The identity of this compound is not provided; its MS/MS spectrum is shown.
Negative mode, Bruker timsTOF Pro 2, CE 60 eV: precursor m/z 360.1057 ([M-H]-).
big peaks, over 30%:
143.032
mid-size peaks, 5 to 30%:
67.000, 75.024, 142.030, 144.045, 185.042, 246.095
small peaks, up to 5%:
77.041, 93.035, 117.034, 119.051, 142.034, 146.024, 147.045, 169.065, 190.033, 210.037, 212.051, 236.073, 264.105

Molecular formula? C19H17F2NO4
Proposed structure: O=C(O)C1CCC(c2ccccc2)N1C(=O)c1ccc(OC(F)F)cc1
